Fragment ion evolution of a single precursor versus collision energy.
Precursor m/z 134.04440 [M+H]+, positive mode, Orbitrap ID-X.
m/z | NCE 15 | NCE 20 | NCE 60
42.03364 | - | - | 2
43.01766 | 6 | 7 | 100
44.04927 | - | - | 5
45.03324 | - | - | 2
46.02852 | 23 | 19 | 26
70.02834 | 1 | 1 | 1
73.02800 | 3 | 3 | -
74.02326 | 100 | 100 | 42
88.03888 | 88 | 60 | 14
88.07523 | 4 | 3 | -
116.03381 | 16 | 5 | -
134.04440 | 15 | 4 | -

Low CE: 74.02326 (C2H4NO2+) most intense. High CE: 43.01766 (C2H3O+) most intense.
Question: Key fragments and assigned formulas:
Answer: 116.03381 C4H6NO3+; 88.03888 C3H6NO2+; 74.02326 C2H4NO2+; 46.02852 CH4NO+; 43.01766 C2H3O+
Question: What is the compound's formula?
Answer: C4H7NO4
Question: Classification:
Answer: Organic acids and derivatives > Carboxylic acids and derivatives > Amino acids, peptides, and analogues
Question: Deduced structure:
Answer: NC(CC(=O)O)C(=O)O
Question: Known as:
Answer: L-aspartic acid
Question: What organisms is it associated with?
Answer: Caenorhabditis elegans, Homo sapiens, Escherichia coli and others
